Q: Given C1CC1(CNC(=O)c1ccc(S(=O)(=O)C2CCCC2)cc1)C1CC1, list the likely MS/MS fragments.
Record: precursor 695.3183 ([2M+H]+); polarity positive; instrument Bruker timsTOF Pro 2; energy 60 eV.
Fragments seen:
LOW: 186.0225, 254.0855, 348.1631. MID: 95.0857, 121.0287, 168.9960. HIGH: 237.0584.
Ion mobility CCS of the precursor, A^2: 267.4
